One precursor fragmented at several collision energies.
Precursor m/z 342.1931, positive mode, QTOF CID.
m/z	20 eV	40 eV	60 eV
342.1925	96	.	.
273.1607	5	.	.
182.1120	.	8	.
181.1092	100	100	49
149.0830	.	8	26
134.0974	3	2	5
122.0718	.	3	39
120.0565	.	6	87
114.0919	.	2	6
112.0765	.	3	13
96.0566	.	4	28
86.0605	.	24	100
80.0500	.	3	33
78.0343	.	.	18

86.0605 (C4H8NO+) becomes the base peak at high energy, while 181.1092 (C8H13N4O+) holds that role at low energy.
Ion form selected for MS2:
[M+H]+
Fragment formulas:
181.1092 C8H13N4O+, 149.0830 C7H9N4+, 122.0718 C6H8N3+, 120.0565 C6H6N3+, 112.0765 C6H10NO+, 96.0566 C4H6N3+, 86.0605 C4H8NO+, 80.0500 C5H6N+
What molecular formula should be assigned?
C18H23N5O2
Identify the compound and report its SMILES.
COC1CC(c2ncn[nH]2)N(CC(=O)N2CCc3ccccc3C2)C1
